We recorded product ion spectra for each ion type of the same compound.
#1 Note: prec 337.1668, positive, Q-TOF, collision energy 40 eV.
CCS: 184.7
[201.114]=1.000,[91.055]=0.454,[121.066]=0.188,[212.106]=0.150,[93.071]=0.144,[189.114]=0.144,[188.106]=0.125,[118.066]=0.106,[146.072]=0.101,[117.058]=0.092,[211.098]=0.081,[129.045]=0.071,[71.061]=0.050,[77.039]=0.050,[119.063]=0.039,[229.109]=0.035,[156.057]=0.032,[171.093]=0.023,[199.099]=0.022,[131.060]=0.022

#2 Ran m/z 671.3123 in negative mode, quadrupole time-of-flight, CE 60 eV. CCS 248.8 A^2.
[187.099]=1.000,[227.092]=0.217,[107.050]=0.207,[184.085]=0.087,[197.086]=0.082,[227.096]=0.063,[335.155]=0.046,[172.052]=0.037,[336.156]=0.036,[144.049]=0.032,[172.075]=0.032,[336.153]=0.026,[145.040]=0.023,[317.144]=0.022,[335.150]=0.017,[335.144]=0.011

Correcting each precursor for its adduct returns 336.1595 from 337.1668 as [M+H]+; 336.1598 from 671.3123 as [2M-H]-.
Write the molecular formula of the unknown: C19H20N4O2. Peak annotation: from the [2M-H]- precursor, 227.096 C12H11N4O-; 187.099 C10H11N4-; 172.052 C9H6N3O-; 107.050 C7H7O-. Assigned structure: CCc1n[nH]c(-c2ccccc2NC(=O)COc2ccc(C)cc2)n1. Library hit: N-[2-(3-ethyl-1H-1,2,4-triazol-5-yl)phenyl]-2-(4-methylphenoxy)acetamide.
